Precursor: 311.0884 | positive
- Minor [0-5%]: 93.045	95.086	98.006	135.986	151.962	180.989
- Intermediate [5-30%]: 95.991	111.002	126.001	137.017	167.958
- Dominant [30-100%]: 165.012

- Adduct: [M+H]+
- Neutral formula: C14H18N2O2S2
- What's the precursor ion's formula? C14H19N2O2S2+
- Major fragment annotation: 167.958 C6H2NOS2+; 165.012 C7H5N2OS+; 137.017 C6H5N2S+; 95.086 C7H11+
- Please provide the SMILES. c12sccc1nc(SC(C)C1CCOCC1)n(C)c2=O
- Instrument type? Bruker timsTOF Pro 2
- Energy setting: 60 eV
- CCS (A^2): 165.7
